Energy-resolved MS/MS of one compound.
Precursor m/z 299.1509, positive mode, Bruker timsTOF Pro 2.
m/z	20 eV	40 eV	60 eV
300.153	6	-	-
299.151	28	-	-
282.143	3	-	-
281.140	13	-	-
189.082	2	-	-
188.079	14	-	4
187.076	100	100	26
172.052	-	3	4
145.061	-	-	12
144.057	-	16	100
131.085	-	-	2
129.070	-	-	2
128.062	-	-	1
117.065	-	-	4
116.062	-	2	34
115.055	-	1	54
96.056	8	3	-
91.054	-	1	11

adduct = [M+H]+
fragments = 281.140 C16H17N4O+, 187.076 C12H11O2+, 116.062 C9H8+, 115.055 C9H7+, 91.054 C7H7+
formula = C16H18N4O2
smiles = Cn1cnc(CNC(=O)c2coc3ccc(C(C)C)cc23)n1
name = N-[(1-methyl-1H-1,2,4-triazol-3-yl)methyl]-5-(propan-2-yl)-1-benzofuran-3-carboxamide
